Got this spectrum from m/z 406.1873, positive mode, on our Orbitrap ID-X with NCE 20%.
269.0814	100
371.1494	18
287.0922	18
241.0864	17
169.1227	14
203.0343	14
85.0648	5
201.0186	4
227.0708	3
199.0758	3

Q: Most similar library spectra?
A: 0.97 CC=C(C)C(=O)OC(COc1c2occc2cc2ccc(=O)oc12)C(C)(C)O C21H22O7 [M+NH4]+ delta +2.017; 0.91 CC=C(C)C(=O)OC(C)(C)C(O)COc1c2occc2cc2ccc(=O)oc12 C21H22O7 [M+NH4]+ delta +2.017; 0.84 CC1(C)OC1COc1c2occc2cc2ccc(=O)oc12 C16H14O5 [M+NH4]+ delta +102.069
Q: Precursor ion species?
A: [M+NH4]+
Q: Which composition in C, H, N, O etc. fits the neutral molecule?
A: C21H24O7
Q: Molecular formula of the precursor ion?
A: C21H28NO7+
Q: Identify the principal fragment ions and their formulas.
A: 371.1494 C21H23O6+; 287.0922 C16H15O5+; 269.0814 C16H13O4+
Q: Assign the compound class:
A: Furanocoumarins
Q: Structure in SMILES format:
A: CC(C)CC(=O)OC(COc1c2occc2cc2ccc(=O)oc12)C(C)(C)O
Q: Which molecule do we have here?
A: Heraclenol 2'-O-isovalerate
